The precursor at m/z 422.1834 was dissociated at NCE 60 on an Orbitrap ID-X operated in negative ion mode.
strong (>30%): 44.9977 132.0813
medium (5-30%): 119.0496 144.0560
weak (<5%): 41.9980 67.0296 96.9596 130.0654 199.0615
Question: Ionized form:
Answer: [M+HCOO]-
Question: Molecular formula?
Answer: C21H23N5O2
Question: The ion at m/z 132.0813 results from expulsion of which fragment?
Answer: C13H14N4O4
Question: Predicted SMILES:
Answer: CC1CN(C(=O)NCc2ccc(-n3ccnc3)nc2)CC(c2ccccc2)O1
